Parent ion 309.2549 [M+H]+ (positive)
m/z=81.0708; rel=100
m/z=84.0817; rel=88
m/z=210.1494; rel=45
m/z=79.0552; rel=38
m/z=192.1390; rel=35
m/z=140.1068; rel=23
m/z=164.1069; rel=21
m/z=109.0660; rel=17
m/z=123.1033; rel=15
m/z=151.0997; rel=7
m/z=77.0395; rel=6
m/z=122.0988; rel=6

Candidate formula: C18H32N2O2
Best-matching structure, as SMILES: N1(C(=O)C2CCC(O)CC2)CCCC1CN1CCCCCC1
MS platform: Bruker timsTOF Pro 2
Collision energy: 60 eV
